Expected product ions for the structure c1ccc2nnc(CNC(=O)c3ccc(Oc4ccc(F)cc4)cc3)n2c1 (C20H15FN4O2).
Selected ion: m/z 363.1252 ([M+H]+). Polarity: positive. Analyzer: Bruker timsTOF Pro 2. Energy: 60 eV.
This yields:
78.034=122
93.045=136
120.056=274
132.056=85
133.045=365
139.055=57
159.061=1000
186.049=30
187.056=46
215.051=491
